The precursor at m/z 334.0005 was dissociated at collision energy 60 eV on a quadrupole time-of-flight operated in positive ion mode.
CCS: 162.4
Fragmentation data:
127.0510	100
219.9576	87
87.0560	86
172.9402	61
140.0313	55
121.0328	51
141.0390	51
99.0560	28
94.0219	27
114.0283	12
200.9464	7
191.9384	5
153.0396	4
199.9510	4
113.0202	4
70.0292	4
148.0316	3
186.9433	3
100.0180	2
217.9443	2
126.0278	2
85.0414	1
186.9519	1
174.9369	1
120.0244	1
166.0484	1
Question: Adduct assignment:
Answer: [M+H]+
Question: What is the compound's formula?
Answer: C11H10BrF2N3O2
Question: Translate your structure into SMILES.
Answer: O=C(CNc1cc(Br)c(F)cc1F)N1CCNC1=O
Question: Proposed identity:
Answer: 1-{2-[(5-bromo-2,4-difluorophenyl)amino]acetyl}imidazolidin-2-one
